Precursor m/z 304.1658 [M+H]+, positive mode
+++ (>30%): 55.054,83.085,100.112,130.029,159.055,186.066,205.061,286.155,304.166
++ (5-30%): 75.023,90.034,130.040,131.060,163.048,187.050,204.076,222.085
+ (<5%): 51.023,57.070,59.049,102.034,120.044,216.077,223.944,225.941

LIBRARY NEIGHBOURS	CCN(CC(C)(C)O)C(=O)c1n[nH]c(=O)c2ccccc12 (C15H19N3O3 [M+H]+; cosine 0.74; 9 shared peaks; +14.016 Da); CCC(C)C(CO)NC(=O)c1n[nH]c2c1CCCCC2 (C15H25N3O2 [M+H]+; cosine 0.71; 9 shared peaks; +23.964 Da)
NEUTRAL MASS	303.1583
FORMULA	C16H21N3O3
SMILES	CCC(C)C(CO)NC(=O)c1nn(C)c(=O)c2ccccc12
INSTRUMENT	Orbitrap ID-X, MSn scans merged into one pseudo-MS2
COLLISION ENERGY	NCE 15/20/40/60 merged
